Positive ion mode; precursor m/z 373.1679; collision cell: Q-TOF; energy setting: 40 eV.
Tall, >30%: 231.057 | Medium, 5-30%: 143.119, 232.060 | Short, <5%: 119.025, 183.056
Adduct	[M+H]+
Formula	C19H21FN4O3
Smiles	O=C(Nc1ccc(Oc2cccc(F)c2)nc1)N1CCN2CCOCC2C1
Name	N-[6-(3-fluorophenoxy)pyridin-3-yl]-octahydropyrazino[2,1-c][1,4]oxazine-8-carboxamide
